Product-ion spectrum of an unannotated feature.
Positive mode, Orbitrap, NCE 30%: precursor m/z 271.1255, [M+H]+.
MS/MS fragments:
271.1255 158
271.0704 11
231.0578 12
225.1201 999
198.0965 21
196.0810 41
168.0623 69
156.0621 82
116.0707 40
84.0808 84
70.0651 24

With [M+H]+ as the ion type, we get M = 271.1255 - 1.0073 = 270.1182.
Note: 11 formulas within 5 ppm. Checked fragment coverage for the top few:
C8H22N4O2S2 -0.7 ppm, 93%
C13H16F2N2O2 +0.9 ppm, 99%
C14H20FO2P -1.0 ppm, 76%
C8H14N8O3 -2.5 ppm, 11%
Fragment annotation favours C13H16F2N2O2, with a +0.9 ppm error and RDBE of 6.
Fragment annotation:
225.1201 C12H15F2N2+, loss of formic acid (or H2O + CO) (CH2O2)
196.0810 C10H10F2N2+, loss of C3H7O2
168.0623 C9H8F2N+, loss of C4H9NO2
156.0621 C8H8F2N+, loss of C5H9NO2
116.0707 C5H10NO2+, loss of C8H7F2N
84.0808 C5H10N+, loss of C8H7F2NO2
Matched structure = 2-[4-(2,5-difluorophenyl)piperazin-1-yl]propanoic acid, C13H16F2N2O2, CC(C(=O)O)N1CCN(c2cc(F)ccc2F)CC1
